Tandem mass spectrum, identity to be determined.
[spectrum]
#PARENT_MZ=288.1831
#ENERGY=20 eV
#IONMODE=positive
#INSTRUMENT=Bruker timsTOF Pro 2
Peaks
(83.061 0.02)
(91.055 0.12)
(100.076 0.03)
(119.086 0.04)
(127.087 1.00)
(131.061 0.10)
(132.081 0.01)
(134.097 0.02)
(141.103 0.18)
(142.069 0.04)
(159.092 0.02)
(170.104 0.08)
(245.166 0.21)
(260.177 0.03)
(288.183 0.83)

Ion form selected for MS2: [M+H-H2O]+. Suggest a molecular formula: C15H23N5O2. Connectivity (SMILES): CN(C)c1nc(O)cc(C(=O)N2CCC3(CCCNC3)C2)n1.
